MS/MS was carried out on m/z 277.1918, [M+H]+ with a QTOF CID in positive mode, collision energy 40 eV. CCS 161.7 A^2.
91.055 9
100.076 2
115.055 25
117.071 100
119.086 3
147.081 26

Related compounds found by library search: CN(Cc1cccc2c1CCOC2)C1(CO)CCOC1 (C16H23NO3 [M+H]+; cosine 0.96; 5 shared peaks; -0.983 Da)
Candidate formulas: C13H25FN2O3 (-1.4 ppm), C16H24N2O2 (+2.7 ppm), C14H29O3P (-3.3 ppm), C11H25ClN6 (+5.8 ppm); 8 CHNOPSFCl formulas within 10 ppm
Formula: C16H24N2O2
Translate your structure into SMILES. NCC1CN(Cc2cccc3c2CCOC3)CCCO1
